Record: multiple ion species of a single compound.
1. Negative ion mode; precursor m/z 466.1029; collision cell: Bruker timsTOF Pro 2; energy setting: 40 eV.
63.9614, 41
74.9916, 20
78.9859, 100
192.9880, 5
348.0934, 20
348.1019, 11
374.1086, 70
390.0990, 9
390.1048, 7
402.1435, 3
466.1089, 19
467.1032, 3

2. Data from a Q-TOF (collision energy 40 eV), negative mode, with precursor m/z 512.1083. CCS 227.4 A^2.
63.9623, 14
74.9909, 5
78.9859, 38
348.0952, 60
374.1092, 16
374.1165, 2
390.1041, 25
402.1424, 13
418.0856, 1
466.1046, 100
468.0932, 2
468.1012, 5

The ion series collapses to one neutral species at 467.1102 from 466.1029 as [M-H]-, 467.1101 from 512.1083 as [M+HCOO]-.
1. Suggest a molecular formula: C21H26ClN3O3S2
2. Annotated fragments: from the [M-H]- precursor, 374.1086 C19H21ClN3OS-, 348.0934 C17H19ClN3OS-, 78.9859 CH3O2S-, 74.9916 C2H3OS-, 63.9614 O2S-
3. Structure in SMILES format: O=C(CN1CCN(Cc2ccc(-c3ccccc3Cl)s2)CC1)NC1CCS(=O)(=O)C1
4. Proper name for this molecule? 2-(4-{[5-(2-chlorophenyl)thiophen-2-yl]methyl}piperazin-1-yl)-N-(1,1-dioxo-1lambda6-thiolan-3-yl)acetamide
